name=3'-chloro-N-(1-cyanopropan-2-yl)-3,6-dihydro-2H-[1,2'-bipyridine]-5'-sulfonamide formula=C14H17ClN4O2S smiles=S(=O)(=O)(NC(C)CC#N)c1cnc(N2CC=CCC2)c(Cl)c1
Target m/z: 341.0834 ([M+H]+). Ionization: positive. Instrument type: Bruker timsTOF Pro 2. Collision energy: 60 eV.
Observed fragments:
strong (>30%): 154.0296 153.0219
medium (5-30%): 128.0140 82.0658 119.0609 99.9957 111.9954 115.0068 127.0061 129.0215
weak (<5%): 128.0271 93.0579
CCS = 179.3
